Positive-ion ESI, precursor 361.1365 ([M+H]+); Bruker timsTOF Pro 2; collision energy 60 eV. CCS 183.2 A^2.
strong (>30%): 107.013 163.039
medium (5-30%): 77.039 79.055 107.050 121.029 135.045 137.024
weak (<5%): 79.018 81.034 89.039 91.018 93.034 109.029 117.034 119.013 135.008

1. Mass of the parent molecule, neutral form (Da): 360.1285
2. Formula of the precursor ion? C19H19F2N2O3+
3. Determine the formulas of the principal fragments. 163.039 C9H7O3+; 107.050 C7H7O+; 107.013 C6H3O2+
4. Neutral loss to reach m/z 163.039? C10H12F2N2
5. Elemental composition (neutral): C19H18F2N2O3
6. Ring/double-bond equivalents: 11
7. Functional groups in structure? amide, aniline nitrogen, benzene ring, piperazine, aryl fluoride
8. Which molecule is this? 1-(2,5-difluorophenyl)-4-(2,3-dihydro-1,4-benzodioxine-5-carbonyl)piperazine
9. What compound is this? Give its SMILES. O=C(c1cccc2c1OCCO2)N1CCN(c2cc(F)ccc2F)CC1
